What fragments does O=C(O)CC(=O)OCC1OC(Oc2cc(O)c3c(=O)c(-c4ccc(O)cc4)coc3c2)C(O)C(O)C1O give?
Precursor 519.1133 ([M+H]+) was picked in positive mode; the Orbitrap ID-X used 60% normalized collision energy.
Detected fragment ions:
mz:271.0601 int:100 "C15H11O5+"
mz:253.0495 int:3 "C15H9O4+"
mz:243.0654 int:8 "C14H11O4+"
mz:215.0705 int:11
mz:153.0182 int:10 "C7H5O4+"
mz:149.0235 int:4 "C8H5O3+"
mz:145.0285 int:2 "C9H5O2+"
